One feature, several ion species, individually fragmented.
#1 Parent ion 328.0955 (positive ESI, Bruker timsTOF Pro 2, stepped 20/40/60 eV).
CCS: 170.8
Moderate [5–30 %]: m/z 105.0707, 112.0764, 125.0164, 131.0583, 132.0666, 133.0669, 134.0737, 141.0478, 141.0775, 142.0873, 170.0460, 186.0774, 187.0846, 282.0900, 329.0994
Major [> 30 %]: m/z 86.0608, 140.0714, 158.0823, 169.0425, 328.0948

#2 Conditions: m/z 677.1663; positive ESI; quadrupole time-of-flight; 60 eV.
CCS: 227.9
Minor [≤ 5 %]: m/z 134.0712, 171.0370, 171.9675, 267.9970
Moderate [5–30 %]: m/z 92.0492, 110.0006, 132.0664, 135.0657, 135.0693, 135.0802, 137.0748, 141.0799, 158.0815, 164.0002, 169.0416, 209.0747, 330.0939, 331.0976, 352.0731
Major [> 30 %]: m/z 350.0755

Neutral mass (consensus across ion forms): 327.0882 from 328.0955 as [M+H]+; 327.0885 from 677.1663 as [2M+Na]+
{"formula": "C15H18ClNO5", "fragments": "from the [M+H]+ precursor, 169.0425 C9H10ClO+, 158.0823 C7H12NO3+, 140.0714 C7H10NO2+, 132.0666 C5H10NO3+, 86.0608 C4H8NO+", "smiles": "Cc1ccc(Cl)c(OC(C)C(=O)N2CCOC(C(=O)O)C2)c1"}
